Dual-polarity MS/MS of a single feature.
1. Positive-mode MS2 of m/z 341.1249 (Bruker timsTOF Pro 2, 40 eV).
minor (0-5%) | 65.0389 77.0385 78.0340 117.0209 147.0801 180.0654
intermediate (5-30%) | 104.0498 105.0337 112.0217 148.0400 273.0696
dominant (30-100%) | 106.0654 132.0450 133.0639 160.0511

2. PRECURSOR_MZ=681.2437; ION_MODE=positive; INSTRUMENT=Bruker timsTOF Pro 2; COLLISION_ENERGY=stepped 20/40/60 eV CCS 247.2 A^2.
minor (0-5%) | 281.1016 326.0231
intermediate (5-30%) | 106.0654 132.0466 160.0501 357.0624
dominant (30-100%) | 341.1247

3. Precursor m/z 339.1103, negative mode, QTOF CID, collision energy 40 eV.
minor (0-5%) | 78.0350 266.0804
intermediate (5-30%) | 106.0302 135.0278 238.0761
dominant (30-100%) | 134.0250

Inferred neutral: 340.1176 from 341.1249 as [M+H]+; 340.1182 from 681.2437 as [2M+H]+; 340.1176 from 339.1103 as [M-H]-
1. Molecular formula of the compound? C17H16N4O4
2. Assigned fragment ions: from the [M-H]- precursor, 134.0250 C7H4NO2-; 106.0302 C6H4NO-; 78.0350 C5H4N-
3. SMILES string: COC(=O)COc1ccc(NC(=O)c2ccc3c(c2)nnn3C)cc1
